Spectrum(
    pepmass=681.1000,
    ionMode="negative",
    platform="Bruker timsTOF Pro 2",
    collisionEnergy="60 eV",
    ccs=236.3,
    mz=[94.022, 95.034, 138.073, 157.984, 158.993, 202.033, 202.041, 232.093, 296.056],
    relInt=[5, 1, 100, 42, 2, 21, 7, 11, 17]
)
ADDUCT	[2M-H]-
NEUTRAL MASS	341.0533
FORMULA	C15H13F2NO4S
SMILES	CCN(c1cccc(F)c1)S(=O)(=O)c1ccc(F)c(C(=O)O)c1
